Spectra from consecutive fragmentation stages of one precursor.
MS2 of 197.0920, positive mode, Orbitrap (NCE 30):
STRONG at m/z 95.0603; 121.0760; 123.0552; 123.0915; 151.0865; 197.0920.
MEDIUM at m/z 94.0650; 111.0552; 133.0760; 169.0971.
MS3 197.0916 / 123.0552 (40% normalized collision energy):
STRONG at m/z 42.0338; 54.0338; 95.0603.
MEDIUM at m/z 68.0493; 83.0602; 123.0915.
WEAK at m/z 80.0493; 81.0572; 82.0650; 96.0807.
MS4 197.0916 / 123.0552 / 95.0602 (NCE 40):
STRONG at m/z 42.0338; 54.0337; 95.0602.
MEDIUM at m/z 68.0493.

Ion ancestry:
C9H13N2O3+, minus C3H6O2 gives C6H7N2O+, minus CO gives C5H7N2+
ADDUCT	[M+H]+
FORMULA	C9H12N2O3
SMILES	Cn1cc(C2CCOC2C(=O)O)cn1
